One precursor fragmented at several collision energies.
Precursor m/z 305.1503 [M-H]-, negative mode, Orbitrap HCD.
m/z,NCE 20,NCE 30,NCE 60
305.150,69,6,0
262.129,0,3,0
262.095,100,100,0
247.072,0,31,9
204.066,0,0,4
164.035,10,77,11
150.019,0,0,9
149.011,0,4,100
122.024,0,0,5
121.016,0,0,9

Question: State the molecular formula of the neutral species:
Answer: C16H22N2O4
Question: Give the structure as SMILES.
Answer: COc1cc(NC(=O)C2CCCC(=O)N2)ccc1OC(C)C
